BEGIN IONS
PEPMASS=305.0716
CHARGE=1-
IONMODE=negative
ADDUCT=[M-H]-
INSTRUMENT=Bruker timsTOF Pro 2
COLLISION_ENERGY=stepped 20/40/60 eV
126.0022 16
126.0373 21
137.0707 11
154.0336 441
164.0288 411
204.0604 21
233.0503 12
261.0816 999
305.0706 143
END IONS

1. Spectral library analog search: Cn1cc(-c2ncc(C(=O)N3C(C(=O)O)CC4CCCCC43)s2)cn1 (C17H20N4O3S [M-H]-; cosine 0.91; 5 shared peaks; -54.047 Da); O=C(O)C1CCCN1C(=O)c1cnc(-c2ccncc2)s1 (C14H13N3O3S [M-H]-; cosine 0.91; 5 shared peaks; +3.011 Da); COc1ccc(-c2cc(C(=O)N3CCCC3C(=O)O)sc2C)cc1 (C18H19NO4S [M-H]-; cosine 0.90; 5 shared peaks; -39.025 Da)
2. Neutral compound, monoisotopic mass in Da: 306.0787
3. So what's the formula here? C13H14N4O3S
4. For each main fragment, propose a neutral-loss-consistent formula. 261.0816 C12H13N4OS-; 164.0288 C7H6N3S-
5. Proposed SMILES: Cn1cc(-c2ncc(C(=O)N3CCCC3C(=O)O)s2)cn1
